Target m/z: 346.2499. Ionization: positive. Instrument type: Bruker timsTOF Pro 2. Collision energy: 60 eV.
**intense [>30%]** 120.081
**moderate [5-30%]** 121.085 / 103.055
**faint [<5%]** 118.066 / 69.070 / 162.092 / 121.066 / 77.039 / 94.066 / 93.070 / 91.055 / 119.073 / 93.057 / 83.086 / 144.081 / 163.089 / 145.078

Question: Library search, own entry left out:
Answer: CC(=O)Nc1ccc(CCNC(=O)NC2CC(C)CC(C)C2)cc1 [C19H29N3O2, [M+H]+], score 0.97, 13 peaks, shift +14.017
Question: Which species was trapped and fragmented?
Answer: [M+H]+
Question: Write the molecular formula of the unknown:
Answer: C20H31N3O2
Question: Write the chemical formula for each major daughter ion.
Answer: 162.092 C10H12NO+; 120.081 C8H10N+; 118.066 C8H8N+; 103.055 C8H7+; 69.070 C5H9+
Question: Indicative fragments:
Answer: 91.055 = benzyl/tropylium; 77.039 = phenyl
Question: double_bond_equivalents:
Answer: 7
Question: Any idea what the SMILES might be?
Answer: CC(=O)Nc1ccc(CCNC(=O)NC2CCC(C)(C)CC2C)cc1
